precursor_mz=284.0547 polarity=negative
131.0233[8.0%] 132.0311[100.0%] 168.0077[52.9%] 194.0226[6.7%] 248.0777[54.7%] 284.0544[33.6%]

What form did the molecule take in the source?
[M-H]-
What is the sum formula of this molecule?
C10H12ClN5O3
Compound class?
Nucleosides, nucleotides, and analogues > Purine nucleosides > Purine 2-deoxyribonucleosides
Which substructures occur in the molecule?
alcohol, imidazole, pyrimidine, aryl chloride
Common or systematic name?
Cladribine
Putative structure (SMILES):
Nc1nc(Cl)nc2c1ncn2C1CC(O)C(CO)O1
Which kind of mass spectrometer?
Orbitrap ID-X
CE:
NCE 30%
